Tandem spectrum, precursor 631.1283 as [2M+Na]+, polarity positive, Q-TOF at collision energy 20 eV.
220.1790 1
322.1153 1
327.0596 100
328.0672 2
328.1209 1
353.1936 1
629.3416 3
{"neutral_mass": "304.0693", "formula": "C12H14F2N2O3S"}
